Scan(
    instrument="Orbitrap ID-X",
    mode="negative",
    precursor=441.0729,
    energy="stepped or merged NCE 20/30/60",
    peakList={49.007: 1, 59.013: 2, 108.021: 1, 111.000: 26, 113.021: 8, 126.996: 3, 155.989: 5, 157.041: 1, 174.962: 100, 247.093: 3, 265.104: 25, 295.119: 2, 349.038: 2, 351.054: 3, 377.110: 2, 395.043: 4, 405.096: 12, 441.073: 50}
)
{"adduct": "[M-H]-", "formula": "C21H21ClF2O4S", "precursor_ion": "C21H20ClF2O4S-", "smiles": "O=C(O)CCC1CCC(c2cc(F)ccc2F)(S(=O)(=O)c2ccc(Cl)cc2)CC1"}
